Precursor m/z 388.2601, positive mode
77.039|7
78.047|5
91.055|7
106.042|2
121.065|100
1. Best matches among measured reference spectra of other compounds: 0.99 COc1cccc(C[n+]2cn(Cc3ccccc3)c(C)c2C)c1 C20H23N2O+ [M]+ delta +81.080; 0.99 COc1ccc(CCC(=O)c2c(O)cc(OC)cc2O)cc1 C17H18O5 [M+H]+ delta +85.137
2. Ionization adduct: [M+H]+
3. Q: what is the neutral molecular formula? C22H33N3O3
4. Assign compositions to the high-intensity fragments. 121.065 C8H9O+; 91.055 C7H7+; 78.047 C6H6+; 77.039 C6H5+
5. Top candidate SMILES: CCCC(=O)N1CCCC1C(=O)N1CCCN(Cc2ccc(OC)cc2)CC1
6. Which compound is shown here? 1-(2-{4-[(4-methoxyphenyl)methyl]-1,4-diazepane-1-carbonyl}pyrrolidin-1-yl)butan-1-one
7. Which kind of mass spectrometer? Bruker timsTOF Pro 2
8. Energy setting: 60 eV
9. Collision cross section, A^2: 192.8
